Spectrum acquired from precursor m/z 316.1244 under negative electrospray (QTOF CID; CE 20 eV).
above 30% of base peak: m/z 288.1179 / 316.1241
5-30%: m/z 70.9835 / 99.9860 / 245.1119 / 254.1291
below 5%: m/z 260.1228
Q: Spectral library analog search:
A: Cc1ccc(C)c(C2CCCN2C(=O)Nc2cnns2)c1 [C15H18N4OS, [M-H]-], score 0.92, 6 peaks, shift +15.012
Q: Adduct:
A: [M-H]-
Q: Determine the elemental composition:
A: C15H19N5OS
Q: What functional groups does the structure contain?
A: aniline nitrogen, urea, benzene ring, pyrrolidine
Q: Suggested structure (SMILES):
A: CN(C)c1cccc(C2CCCN2C(=O)Nc2cnns2)c1
